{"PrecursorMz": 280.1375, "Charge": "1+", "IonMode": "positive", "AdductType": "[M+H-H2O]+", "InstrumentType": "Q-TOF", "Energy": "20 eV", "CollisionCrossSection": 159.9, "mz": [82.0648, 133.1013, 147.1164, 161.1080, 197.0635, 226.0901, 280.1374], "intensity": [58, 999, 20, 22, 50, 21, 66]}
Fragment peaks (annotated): 197.0635 C10H13O2S+, 133.1013 C10H13+, 82.0648 C5H8N+. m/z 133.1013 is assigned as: C10H13+. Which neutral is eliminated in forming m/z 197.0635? C5H9N. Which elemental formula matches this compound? C15H23NO3S. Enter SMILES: Cc1cc(C)c(C)c(S(=O)(=O)NCC(O)C2CC2)c1C.
